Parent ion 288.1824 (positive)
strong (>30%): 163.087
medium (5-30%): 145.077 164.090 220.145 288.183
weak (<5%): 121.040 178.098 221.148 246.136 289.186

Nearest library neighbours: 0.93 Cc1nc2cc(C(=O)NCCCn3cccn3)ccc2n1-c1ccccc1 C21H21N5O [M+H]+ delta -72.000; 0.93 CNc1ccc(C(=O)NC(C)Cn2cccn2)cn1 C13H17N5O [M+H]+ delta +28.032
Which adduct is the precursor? [M+H]+
Neutral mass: 287.1746
Identify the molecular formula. C15H21N5O
Give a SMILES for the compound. CC(C)Nc1ncccc1C(=O)N(C)CCn1cccn1
Which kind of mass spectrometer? Bruker timsTOF Pro 2
CE: 20 eV
Collision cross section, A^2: 163.1
